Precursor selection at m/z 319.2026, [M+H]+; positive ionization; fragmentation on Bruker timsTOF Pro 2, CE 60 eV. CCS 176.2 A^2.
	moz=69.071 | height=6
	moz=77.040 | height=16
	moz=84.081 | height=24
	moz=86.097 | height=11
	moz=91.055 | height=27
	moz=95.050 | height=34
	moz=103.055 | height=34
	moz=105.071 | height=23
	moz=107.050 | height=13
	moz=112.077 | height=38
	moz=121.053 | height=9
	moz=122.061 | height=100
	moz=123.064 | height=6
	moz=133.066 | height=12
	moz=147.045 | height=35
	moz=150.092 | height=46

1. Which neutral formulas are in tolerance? C18H26N2O3 (+3.1 ppm), C8H24F2N8O3 (+4.3 ppm), C15H27F5O (-9.1 ppm); 18 CHNOPSFCl formulas within 10 ppm
2. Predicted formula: C18H26N2O3
3. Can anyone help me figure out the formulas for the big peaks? 150.092 C9H12NO+, 147.045 C9H7O2+, 112.077 C6H10NO+, 105.071 C8H9+, 103.055 C8H7+, 95.050 C6H7O+, 91.055 C7H7+, 84.081 C5H10N+
4. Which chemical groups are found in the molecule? amide; benzene ring; piperidine
5. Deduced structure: CCOc1ccccc1C(CC(=O)N1CCCCC1)NC(C)=O
